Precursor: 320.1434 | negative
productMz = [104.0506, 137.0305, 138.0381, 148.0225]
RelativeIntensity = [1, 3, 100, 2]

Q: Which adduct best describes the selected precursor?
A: [M-H]-
Q: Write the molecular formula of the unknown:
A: C16H23N3O2S
Q: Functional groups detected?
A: amide; lactam; tertiary amine; thioether; benzene ring
Q: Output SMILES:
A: Cc1ccc2c(c1)NC(=O)C(CC(=O)NCCCN(C)C)S2
Q: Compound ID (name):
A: N-[3-(dimethylamino)propyl]-2-(6-methyl-3-oxo-3,4-dihydro-2H-1,4-benzothiazin-2-yl)acetamide
Q: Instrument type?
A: Orbitrap ID-X, MSn scans merged into one pseudo-MS2
Q: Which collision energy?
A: NCE 15/20/40/60 merged
